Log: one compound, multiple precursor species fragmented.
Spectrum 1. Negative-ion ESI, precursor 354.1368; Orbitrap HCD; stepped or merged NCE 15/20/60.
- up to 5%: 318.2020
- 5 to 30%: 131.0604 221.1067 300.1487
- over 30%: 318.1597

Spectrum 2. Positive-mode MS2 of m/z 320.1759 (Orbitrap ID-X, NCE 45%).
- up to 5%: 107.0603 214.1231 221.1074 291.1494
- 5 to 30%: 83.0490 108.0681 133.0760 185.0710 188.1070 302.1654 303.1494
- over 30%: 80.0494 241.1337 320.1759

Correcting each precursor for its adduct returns 319.1674 from 354.1368 as [M+Cl]-, 319.1686 from 320.1759 as [M+H]+.
Q: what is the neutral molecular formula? C20H21N3O. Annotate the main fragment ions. from the [M+Cl]- precursor, 318.1597 C20H20N3O-, 300.1487 C20H18N3-, 221.1067 C15H13N2-, 131.0604 C8H7N2-. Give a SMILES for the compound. CC1(C)CC(=O)C2=C(C1)Nc1ccccc1NC2c1ccccn1.
